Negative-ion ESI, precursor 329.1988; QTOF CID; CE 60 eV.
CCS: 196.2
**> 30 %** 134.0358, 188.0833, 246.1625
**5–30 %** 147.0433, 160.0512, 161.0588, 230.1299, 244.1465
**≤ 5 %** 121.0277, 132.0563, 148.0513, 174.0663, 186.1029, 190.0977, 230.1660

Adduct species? [M-H]-. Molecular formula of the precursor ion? C18H25N4O2-. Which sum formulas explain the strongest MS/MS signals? 246.1625 C14H20N3O-; 230.1299 C13H16N3O-; 188.0833 C10H10N3O-; 148.0513 C7H6N3O-; 134.0358 C6H4N3O-. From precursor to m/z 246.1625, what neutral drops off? C4H5NO. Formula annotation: C18H26N4O2. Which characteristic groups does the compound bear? amide; pyrazole. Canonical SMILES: Cc1cc(C(=O)Nc2cc(C3CCC(C(C)(C)C)CC3)n[nH]2)on1.
